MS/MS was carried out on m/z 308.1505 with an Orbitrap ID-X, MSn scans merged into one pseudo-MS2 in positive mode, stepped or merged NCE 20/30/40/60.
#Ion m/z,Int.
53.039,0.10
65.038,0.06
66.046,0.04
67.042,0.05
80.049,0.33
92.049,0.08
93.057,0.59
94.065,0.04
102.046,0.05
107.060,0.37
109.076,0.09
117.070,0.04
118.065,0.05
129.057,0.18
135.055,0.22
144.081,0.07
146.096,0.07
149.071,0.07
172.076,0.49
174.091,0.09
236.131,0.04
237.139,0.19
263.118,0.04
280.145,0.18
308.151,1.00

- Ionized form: [M+H]+
- Which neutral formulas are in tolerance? C17H17N5O (-0.3 ppm), C9H21N7O3S (+1.8 ppm), C12H17F4N5 (+4.0 ppm), C14H18FN5O2 (-4.0 ppm); 12 CHNOPSFCl formulas within 5 ppm
- Molecular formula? C17H17N5O
- Give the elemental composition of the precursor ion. C17H18N5O+
- Structure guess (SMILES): n1nn(-c2ccc(CC)cc2)cc1C(=O)NCc1ccncc1
